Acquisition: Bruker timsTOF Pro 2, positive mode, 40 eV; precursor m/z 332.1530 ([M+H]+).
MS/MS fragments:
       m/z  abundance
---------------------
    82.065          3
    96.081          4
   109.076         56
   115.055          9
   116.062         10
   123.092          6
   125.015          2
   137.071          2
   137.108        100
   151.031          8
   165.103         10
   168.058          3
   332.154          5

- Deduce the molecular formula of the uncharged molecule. C18H22ClN3O
- What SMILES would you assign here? Cc1c(CC(=O)NC2CC2c2cccc(Cl)c2)c(C)nn1CC
